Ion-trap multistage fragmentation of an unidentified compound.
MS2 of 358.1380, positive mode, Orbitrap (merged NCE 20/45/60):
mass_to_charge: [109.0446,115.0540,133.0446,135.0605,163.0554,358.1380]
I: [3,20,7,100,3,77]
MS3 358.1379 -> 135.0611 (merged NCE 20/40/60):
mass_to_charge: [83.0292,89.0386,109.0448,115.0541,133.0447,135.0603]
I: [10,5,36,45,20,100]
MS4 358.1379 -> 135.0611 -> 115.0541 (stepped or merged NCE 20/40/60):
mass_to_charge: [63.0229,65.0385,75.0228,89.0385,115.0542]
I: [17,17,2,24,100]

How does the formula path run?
C19H21FN3OS+ -(C10H13N3OS)-> C9H8F+ -(FH)-> C9H7+
1. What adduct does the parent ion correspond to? [M+H]+
2. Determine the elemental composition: C19H20FN3OS
3. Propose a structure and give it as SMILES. O=C(N1CC2CN(c3nccs3)CC2C1)C1(c2ccc(F)cc2)CC1
